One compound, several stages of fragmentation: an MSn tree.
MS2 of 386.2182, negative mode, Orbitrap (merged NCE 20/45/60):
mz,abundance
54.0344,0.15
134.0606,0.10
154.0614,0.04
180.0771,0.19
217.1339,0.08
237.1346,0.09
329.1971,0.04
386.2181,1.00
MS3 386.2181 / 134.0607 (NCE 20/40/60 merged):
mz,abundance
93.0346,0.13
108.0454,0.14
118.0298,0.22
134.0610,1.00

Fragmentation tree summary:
C20H28N5O3-, minus C12H20N4O2 gives C8H8NO-
ADDUCT	[M-H]-
FORMULA	C20H29N5O3
SMILES	COc1ccccc1N1CCN(CCCNc2cc(=O)n(C)c(=O)n2C)CC1
NAME	urapidil
